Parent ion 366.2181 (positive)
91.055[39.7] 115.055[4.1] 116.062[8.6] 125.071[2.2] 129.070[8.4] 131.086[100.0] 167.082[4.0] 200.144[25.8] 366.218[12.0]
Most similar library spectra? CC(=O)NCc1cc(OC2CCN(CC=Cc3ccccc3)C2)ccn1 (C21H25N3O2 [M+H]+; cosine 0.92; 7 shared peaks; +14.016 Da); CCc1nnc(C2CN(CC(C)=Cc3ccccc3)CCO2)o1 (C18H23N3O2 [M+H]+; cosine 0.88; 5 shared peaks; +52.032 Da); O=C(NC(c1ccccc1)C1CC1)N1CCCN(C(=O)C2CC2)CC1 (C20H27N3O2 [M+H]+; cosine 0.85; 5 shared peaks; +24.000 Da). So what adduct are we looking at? [M+H]+. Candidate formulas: C22H27N3O2 (+1.4 ppm), C16H32ClN3O4 (+7.4 ppm), C11H27N9O5 (-7.4 ppm), C14H28FN5O5 (+9.2 ppm); 35 CHNOPSFCl formulas within 10 ppm. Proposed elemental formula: C22H27N3O2. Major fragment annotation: 200.144 C14H18N+; 131.086 C10H11+; 129.070 C10H9+; 116.062 C9H8+; 91.055 C7H7+. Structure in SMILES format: CC(=O)NCc1cc(OC2CCN(CC(C)=Cc3ccccc3)C2)ccn1. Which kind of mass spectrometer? Bruker timsTOF Pro 2. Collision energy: 20/40/60 eV combined. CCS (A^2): 187.7.
